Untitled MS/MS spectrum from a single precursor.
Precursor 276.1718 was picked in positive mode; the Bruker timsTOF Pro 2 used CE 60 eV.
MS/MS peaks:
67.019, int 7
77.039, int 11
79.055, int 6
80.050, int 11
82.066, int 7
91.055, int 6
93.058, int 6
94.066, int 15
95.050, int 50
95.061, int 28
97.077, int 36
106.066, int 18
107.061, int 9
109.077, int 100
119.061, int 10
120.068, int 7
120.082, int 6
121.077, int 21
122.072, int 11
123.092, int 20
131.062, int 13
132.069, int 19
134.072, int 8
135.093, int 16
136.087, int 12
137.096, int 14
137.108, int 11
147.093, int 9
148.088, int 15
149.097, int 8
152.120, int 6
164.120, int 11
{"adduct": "[M+H]+", "neutral_mass": "275.1634", "precursor_ion": "C15H22N3O2+", "fragments": "109.077 C6H9N2+; 97.077 C5H9N2+; 95.050 C6H7O+", "formula": "C15H21N3O2", "rdbe": "7", "groups": "amide, pyrazole", "smiles": "Cc1c(C2OCCC2NC(=O)C=C2CCC2)cnn1C"}
